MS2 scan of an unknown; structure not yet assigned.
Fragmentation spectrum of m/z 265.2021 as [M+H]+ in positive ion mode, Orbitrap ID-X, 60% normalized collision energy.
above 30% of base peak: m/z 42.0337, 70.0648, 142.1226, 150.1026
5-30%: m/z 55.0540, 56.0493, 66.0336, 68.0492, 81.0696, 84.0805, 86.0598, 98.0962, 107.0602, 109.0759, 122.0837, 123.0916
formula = C14H24N4O
smiles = Cc1cc(NCCN2CCOC(C)(C)C2)nc(C)n1
